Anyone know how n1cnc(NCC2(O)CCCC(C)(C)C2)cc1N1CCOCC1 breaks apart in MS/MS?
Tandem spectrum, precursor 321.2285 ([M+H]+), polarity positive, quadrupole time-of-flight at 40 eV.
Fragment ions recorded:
peakList = [(303.2184, 99, "C17H27N4O+"), (193.1093, 33, "C9H13N4O+"), (181.1089, 100, "C8H13N4O+"), (137.0828, 3, "C6H9N4+"), (123.1177, 18, "C9H15+"), (95.0864, 4, "C7H11+"), (81.0708, 23, "C6H9+"), (79.0553, 3, "C6H7+")]
Collision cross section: 184.1
